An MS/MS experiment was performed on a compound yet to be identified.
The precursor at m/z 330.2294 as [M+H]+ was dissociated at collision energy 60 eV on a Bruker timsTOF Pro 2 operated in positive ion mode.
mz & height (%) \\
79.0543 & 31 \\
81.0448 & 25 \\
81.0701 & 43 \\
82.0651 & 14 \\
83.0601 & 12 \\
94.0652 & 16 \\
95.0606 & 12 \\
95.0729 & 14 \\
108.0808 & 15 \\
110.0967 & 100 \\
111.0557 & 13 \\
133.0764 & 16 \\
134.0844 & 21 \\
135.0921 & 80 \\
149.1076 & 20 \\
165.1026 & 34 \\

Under [M+H]+, neutral M equals 330.2294 - 1.0073 = 329.2221 Da.
Against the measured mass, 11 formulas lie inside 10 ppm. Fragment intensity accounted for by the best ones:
C18H27N5O +1.7 ppm, 97%
C15H28FN5O2 -1.8 ppm, 94%
C16H32N3O2P -3.3 ppm, 94%
C15H31N5OS -8.5 ppm, 94%
Best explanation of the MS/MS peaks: C18H27N5O (+1.7 ppm, RDBE 8).
Fragment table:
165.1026 C9H13N2O+, loss of C9H15N3
149.1076 C9H13N2+, loss of C9H15N3O
135.0921 C8H11N2+, loss of C10H17N3O
134.0844 C8H10N2+, loss of C10H18N3O
133.0764 C8H9N2+, loss of C10H19N3O
110.0967 C7H12N+, loss of C11H16N4O
81.0701 C6H9+, loss of C12H19N5O
81.0448 C4H5N2+, loss of C14H23N3O
79.0543 C6H7+, loss of C12H21N5O
Fragments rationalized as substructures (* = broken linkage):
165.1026 *CC1CCOC1c1nccn1C
149.1076 *CCC(CC*)Cn1cccn1
110.0967 *CC1CCN(C*)CC1
Result: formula C18H27N5O, SMILES Cn1ccnc1C1OCCC1CN1CCC(Cn2cccn2)CC1
Similar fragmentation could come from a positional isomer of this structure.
